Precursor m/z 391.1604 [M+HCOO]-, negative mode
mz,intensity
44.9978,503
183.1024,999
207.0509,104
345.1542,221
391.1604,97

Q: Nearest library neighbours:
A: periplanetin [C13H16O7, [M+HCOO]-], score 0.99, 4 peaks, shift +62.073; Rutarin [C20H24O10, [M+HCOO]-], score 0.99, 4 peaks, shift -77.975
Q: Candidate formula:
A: C16H26O8
Q: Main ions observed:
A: 345.1542 C16H25O8-, 207.0509 C7H11O7-, 183.1024 C10H15O3-, 44.9978 CHO2-
Q: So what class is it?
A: Lipids and lipid-like molecules > Prenol lipids > Terpene glycosides
Q: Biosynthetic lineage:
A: Terpenoids > Monoterpenoids
Q: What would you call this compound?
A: [(2S,3R,4S,5S,6R)-3,4,5-trihydroxy-6-(hydroxymethyl)oxan-2-yl] (2E,6E)-8-hydroxy-2,6-dimethylocta-2,6-dienoate
Q: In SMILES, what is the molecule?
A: CC(=CCO)CCC=C(C)C(=O)OC1OC(CO)C(O)C(O)C1O
Q: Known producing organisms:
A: Radermachera sinica, Penstemon virens
Q: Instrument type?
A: Orbitrap ID-X
Q: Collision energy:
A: 15% (normalized)
